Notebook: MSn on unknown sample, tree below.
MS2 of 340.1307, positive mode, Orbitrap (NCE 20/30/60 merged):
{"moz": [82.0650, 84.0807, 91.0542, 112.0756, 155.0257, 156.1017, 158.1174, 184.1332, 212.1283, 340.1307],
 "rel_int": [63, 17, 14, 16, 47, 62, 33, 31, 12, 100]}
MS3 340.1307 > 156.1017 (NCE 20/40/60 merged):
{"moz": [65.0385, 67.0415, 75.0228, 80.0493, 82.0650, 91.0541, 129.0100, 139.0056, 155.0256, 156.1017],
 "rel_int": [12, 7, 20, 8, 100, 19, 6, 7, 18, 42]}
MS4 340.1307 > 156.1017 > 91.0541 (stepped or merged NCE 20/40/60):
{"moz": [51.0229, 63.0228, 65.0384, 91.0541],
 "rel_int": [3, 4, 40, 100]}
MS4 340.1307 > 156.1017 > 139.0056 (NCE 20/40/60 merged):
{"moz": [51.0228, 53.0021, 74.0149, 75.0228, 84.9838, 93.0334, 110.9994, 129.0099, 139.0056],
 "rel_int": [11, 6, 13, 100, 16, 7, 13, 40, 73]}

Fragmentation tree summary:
C17H23ClNO4+ -(C9H9ClO2)-> C8H14NO2+ -(CH7NO2)-> C7H7+
Question: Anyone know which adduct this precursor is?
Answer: [M+H]+
Question: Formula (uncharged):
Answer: C17H22ClNO4
Question: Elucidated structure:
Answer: CCOC(=O)C1CCN(C(=O)C(C)Oc2cccc(Cl)c2)CC1
